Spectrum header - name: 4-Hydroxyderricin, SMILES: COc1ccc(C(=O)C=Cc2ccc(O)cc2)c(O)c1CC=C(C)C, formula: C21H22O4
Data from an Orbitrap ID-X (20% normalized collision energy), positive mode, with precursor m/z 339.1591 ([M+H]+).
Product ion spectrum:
    163.0390 | 330 (C9H7O3+)
    181.0495 | 524
    219.1018 | 52 (C13H15O3+)
    283.0968 | 1000 (C17H15O4+)
    339.1593 | 111 (C21H23O4+)
